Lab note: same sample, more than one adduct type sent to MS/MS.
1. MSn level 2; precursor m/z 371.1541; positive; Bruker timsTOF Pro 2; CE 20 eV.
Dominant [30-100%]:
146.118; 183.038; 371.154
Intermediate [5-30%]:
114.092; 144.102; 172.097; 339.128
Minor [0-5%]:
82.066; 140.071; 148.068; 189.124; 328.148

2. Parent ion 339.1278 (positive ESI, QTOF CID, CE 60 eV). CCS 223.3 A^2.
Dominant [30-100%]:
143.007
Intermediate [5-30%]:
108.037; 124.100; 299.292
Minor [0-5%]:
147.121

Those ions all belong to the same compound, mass 370.1468 from 371.1541 as [M+H]+; 370.1467 from 339.1278 as [M+H-CH3OH]+.
1. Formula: C18H24ClFN2O3
2. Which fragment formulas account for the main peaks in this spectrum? from the [M+H-CH3OH]+ precursor, 143.007 C7H5ClF+; 124.100 C7H12N2+; 108.037 C7H5F+
3. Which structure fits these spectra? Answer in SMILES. COCC1CC(OC)CN1C(=O)NC(c1ccc(F)c(Cl)c1)C1CC1
